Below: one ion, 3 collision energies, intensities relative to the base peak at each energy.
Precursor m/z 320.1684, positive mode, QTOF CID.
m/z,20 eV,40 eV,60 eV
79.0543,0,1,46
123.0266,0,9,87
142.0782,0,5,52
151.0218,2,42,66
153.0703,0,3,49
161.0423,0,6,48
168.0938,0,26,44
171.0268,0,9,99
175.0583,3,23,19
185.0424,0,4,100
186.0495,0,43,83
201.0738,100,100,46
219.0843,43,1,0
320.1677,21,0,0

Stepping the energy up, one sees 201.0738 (C13H13S+) lose its lead to 185.0424 (C12H9S+).
What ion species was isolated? [M+H]+
Note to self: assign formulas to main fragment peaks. 219.0843 C13H15OS+, 201.0738 C13H13S+, 186.0495 C12H10S+, 185.0424 C12H9S+, 175.0583 C11H11S+, 171.0268 C11H7S+, 161.0423 C10H9S+, 151.0218 C8H7OS+
Best-fit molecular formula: C18H25NO2S
Report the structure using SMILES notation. Cc1ccc(SC2CCCC2)c(C(=O)N2CCC(O)CC2)c1
